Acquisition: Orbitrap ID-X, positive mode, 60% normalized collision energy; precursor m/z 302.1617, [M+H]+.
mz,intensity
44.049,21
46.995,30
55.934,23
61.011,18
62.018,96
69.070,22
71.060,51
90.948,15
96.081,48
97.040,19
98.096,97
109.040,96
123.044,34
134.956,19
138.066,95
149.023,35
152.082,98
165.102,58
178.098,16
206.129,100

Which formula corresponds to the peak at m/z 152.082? C7H10N3O+. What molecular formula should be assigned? C15H19N5O2. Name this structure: 3-methyl-6-{4-[(pyrazin-2-yloxy)methyl]piperidin-1-yl}-3,4-dihydropyrimidin-4-one. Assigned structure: Cn1cnc(N2CCC(COc3cnccn3)CC2)cc1=O.
